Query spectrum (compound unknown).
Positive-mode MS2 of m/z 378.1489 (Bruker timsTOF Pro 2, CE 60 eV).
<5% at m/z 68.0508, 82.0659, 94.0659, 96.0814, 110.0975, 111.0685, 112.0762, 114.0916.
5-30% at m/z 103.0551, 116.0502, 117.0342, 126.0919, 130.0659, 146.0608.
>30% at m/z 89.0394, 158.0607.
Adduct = [M+H]+
Formula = C18H23N3O4S
Smiles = c1cc(-c2coc(C)n2)ccc1S(=O)(=O)NCC1CN(C2CC2)CCO1
Name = N-[(4-cyclopropylmorpholin-2-yl)methyl]-4-(2-methyl-1,3-oxazol-4-yl)benzene-1-sulfonamide
